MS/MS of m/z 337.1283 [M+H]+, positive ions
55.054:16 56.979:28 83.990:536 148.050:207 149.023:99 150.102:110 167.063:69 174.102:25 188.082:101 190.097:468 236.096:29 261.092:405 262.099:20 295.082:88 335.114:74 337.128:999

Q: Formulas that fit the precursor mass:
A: C8H22F2N6O2S2 (-1.0 ppm), C18H16N4O3 (-3.6 ppm), C9H23F2N4O3PS (+4.1 ppm); 36 CHNOPSFCl formulas within 5 ppm
Q: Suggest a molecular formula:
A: C18H16N4O3
Q: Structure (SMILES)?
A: c1cc(-c2noc(-c3ccc4c(c3)OCO4)n2)cc(N2CCCC2)n1
Q: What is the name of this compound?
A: 4-[5-(2H-1,3-BENZODIOXOL-5-YL)-1,2,4-OXADIAZOL-3-YL]-2-(PYRROLIDIN-1-YL)PYRIDINE
Q: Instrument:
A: Orbitrap ID-X
Q: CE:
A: merged NCE 20/30/60/75
